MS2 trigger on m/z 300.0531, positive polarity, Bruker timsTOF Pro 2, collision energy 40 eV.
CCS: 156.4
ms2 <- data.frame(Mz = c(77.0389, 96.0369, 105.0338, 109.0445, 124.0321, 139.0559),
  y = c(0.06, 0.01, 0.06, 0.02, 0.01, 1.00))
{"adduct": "[M+H]+", "formula": "C13H14FNO2S2", "smiles": "COc1ccc(CS(=O)Cc2csc(C)n2)cc1F"}
